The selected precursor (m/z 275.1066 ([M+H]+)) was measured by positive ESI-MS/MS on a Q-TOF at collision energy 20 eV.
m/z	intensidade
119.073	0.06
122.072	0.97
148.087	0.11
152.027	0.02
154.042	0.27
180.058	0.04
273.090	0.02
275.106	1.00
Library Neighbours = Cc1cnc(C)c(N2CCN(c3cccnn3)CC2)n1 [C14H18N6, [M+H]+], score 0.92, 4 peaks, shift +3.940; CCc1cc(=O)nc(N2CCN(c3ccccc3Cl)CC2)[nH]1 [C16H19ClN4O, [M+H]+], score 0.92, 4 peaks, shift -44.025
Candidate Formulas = C14H15ClN4 (+2.9 ppm), C6H19ClN6O2S (+5.3 ppm), C9H15FN6OS (-6.9 ppm), C9H21ClFN2O2P (-7.3 ppm), C11H18F4OS (-7.8 ppm); 35 CHNOPSFCl formulas within 10 ppm
Formula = C14H15ClN4
Groups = aniline nitrogen; benzene ring; piperazine; aryl chloride
Name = 2-[4-(3-chlorophenyl)piperazin-1-yl]pyrazine
Smiles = Clc1cccc(N2CCN(c3cnccn3)CC2)c1
